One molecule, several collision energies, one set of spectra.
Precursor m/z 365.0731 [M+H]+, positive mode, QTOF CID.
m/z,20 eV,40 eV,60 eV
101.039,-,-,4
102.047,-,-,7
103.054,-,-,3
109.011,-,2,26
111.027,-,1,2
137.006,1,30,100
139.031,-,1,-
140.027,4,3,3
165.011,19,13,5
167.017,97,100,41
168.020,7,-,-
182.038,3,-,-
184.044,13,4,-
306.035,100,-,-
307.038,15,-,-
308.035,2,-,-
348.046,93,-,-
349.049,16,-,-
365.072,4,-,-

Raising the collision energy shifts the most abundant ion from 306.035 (C15H13ClNO2S+) to 137.006 (C7H5OS+).
{"fragments": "348.046 C17H15ClNO3S+, 306.035 C15H13ClNO2S+, 184.044 C8H10NO2S+, 167.017 C8H7O2S+, 165.011 C9H6ClO+, 137.006 C7H5OS+, 109.011 C6H5S+", "formula": "C17H17ClN2O3S", "smiles": "NC(=O)CC(NC(=O)c1cc2c(s1)CCOC2)c1cccc(Cl)c1"}
